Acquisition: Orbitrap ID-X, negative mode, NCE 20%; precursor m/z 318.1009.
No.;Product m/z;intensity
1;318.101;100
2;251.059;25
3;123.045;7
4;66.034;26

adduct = [M-H]-
formula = C16H18ClN3O2
smiles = C1(CC(=O)Nc2ccc(Cl)cn2)(n2cccc2)CCOCC1
